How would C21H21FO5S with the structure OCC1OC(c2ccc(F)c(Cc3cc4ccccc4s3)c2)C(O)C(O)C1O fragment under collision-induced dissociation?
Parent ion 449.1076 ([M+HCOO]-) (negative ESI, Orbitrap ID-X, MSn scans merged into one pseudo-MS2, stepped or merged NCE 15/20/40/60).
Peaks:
MAJOR (>30%) | 44.998
MODERATE (5-30%) | 325.069	403.101 [C21H20FO5S-]	449.106
